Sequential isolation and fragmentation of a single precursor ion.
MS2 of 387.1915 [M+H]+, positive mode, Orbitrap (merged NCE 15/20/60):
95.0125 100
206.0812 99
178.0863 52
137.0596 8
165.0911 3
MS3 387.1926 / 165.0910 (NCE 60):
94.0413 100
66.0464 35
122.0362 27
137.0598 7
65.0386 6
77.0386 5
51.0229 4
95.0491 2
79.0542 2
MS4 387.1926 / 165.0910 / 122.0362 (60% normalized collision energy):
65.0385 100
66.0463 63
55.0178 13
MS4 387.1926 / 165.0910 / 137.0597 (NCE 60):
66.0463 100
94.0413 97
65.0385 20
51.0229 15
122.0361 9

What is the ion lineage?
C21H27N2O5+, minus C11H14N2O3 gives C10H13O2+, minus C3H7 gives C7H6O2+
C21H27N2O5+, minus C11H14N2O3 gives C10H13O2+, minus C2H4 gives C8H9O2+
Formula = C21H26N2O5
Smiles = CCOc1ccc(CNC(=O)C2CCCCN2C(=O)c2ccco2)cc1OC
Name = N-[(4-ethoxy-3-methoxyphenyl)methyl]-1-(furan-2-carbonyl)piperidine-2-carboxamide
